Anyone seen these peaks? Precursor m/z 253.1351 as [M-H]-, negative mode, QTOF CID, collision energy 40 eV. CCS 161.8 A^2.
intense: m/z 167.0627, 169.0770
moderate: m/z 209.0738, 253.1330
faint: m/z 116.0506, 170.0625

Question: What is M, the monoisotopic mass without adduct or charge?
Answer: 254.1419
Question: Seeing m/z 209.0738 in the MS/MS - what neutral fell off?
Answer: C3H8
Question: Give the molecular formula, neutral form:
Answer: C16H18N2O
Question: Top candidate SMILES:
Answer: CCCCC(=O)Nc1ccncc1-c1ccccc1
Question: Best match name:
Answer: N-(3-phenylpyridin-4-yl)pentanamide
